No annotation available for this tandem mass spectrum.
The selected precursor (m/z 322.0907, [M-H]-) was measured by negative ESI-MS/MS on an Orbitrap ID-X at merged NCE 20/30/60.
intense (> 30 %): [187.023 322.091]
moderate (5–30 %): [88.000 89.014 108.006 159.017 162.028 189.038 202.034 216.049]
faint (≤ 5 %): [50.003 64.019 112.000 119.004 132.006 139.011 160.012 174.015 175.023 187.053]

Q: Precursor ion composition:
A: C14H11F3N5O-
Q: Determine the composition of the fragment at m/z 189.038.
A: C6H4F3N4-
Q: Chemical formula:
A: C14H12F3N5O
Q: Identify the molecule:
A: 1-phenyl-2-{[3-(trifluoromethyl)-[1,2,4]triazolo[4,3-b]pyridazin-6-yl]amino}ethan-1-ol
Q: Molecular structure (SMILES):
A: OC(CNc1ccc2nnc(C(F)(F)F)n2n1)c1ccccc1
